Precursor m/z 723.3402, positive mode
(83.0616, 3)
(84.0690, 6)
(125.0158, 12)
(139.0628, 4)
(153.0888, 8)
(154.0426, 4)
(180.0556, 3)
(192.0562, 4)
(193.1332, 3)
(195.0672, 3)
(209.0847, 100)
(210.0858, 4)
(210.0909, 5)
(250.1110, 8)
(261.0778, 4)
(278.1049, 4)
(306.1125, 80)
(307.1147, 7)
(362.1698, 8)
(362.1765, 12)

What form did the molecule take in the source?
[2M+H]+
Neutral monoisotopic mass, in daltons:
361.1669
Give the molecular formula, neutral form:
C18H24ClN5O
Precursor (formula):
C36H49Cl2N10O2+
Fragmentation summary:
306.1125 C14H17ClN5O+; 209.0847 C11H14ClN2+; 154.0426 C8H9ClN+; 125.0158 C7H6Cl+; 84.0690 C4H8N2+
Functional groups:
amide, tertiary amine, benzene ring, piperazine, aryl chloride
Tentative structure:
CC(C)(C)n1cc(C(=O)N2CCN(Cc3cccc(Cl)c3)CC2)nn1
MS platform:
Bruker timsTOF Pro 2
Collision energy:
60 eV
CCS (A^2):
285.5
